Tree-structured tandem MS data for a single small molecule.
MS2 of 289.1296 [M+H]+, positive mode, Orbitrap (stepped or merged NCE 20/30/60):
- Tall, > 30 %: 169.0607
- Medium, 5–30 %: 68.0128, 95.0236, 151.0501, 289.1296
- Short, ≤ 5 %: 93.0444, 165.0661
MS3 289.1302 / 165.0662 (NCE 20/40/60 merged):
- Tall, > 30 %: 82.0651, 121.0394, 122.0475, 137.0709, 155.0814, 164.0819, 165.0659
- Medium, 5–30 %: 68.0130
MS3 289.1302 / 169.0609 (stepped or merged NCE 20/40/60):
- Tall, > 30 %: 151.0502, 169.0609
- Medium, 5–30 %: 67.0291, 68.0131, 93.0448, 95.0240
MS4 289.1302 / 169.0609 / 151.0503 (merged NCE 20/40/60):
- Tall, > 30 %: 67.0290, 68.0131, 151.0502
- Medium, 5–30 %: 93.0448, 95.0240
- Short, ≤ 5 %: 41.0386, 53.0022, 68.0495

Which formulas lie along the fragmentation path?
C14H17N4O3+, minus C6H8N2O gives C8H9N2O2+
{"formula": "C14H16N4O3", "smiles": "COc1ncccc1N(C)C(=O)c1cc2n(n1)CCCO2", "name": "N-(2-methoxypyridin-3-yl)-N-methyl-5H,6H,7H-pyrazolo[3,2-b][1,3]oxazine-2-carboxamide"}
